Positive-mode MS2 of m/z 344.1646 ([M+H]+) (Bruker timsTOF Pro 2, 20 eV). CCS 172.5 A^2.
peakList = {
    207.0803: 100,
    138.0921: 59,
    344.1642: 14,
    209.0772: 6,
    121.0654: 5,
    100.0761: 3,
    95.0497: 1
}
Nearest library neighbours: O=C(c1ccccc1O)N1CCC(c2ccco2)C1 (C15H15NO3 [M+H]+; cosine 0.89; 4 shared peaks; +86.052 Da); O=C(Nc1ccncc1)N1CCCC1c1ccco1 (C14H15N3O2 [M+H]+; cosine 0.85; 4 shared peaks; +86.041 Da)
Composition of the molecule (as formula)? C15H25N3O4S
Diagnostic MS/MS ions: 100.0761 = methylene-morpholinium
Deduced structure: CC(CN1CCOCC1)NS(=O)(=O)N1CCCC1c1ccco1
